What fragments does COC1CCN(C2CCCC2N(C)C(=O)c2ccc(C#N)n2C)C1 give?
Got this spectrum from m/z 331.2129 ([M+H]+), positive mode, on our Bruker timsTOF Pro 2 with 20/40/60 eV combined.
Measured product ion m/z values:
strong (>30%): 133.0405 137.0714 230.1300
medium (5-30%): 67.0545 78.0336 86.0977 107.0615 164.0821 250.1559 331.2113
weak (<5%): 97.0650 105.0453 220.1472
Collision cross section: 182.2
